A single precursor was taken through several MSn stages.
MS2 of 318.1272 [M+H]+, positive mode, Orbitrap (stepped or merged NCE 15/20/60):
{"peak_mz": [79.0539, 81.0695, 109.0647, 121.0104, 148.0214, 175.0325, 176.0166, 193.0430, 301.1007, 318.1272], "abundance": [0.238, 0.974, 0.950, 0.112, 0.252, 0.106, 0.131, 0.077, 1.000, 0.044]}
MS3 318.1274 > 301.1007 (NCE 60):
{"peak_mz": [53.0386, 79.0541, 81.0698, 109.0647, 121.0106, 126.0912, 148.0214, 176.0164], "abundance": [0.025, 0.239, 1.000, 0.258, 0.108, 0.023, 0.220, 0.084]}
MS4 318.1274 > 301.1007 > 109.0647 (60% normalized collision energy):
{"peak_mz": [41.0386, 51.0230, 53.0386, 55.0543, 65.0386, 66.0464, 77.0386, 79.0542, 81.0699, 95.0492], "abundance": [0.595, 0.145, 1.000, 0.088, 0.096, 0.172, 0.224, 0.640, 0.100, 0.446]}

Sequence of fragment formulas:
C16H20N3O2S+ -(H3N)-> C16H17N2O2S+ -(C9H8N2OS)-> C7H9O+
formula: C16H19N3O2S
smiles: NC(=O)C1CCCCC1NC(=O)Cc1nsc2ccccc12
